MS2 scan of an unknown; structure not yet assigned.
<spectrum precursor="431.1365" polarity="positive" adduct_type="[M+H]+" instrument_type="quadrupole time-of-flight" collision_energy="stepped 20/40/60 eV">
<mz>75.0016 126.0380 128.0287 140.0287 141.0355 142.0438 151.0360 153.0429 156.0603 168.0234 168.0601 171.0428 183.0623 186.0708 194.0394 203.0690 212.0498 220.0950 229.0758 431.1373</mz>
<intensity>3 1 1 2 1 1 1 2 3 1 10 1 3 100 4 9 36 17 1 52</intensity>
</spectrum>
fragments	220.0950 C10H13F3NO+
formula	C18H21F3N4O3S
groups	methoxy; urea; benzene ring; trifluoromethyl
smiles	COCC(NC(=O)Nc1nnc(C2CCOCC2)s1)c1cccc(C(F)(F)F)c1
